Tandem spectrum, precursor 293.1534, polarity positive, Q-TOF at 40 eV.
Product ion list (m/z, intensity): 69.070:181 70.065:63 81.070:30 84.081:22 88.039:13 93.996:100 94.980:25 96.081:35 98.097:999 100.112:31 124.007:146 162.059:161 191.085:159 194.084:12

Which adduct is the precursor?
[M+H]+
Class-specific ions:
84.081 = tetrahydropyridinium (piperidine type)
So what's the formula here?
C12H24N2O4S
What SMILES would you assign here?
COC(=O)CN(C(C)C)S(=O)(=O)N1CCCC(C)C1
Name:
methyl 2-{[(3-methylpiperidin-1-yl)sulfonyl](propan-2-yl)amino}acetate
